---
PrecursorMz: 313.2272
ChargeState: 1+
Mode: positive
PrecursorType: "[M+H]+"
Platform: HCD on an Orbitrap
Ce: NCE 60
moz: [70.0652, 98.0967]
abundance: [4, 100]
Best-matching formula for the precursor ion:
C20H29N2O+
What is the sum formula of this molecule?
C20H28N2O
Which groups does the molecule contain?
amide, tertiary amine, benzene ring, piperidine
Compound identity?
N-(1,2,3,5,6,7-hexahydro-s-indacen-4-yl)-3-(1-piperidinyl)propanamide
Deduced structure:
C1CCCN(CCC(=O)Nc2c3c(cc4c2CCC4)CCC3)C1
